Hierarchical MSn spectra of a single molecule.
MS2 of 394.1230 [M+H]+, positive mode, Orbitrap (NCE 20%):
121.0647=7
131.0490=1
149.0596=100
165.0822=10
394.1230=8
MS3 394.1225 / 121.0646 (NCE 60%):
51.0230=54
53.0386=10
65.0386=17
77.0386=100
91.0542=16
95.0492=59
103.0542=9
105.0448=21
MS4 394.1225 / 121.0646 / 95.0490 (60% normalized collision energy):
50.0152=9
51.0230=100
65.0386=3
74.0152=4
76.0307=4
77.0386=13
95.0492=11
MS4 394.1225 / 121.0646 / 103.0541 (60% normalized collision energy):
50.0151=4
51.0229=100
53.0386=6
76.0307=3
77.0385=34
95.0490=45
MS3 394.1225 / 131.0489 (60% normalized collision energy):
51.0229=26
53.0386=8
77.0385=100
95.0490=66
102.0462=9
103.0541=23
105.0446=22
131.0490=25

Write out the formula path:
C18H21FN3O4S+, minus C10H12FN3O3S gives C8H9O+, minus C2H2 gives C6H7O+
C18H21FN3O4S+, minus C10H12FN3O3S gives C8H9O+, minus H2O gives C8H7+
C18H21FN3O4S+, minus C9H14FN3O3S gives C9H7O+
Which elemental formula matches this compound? C18H20FN3O4S. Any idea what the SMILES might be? CCOc1ccccc1C(=O)NCCN1c2cc(F)ccc2N(C)S1(=O)=O.
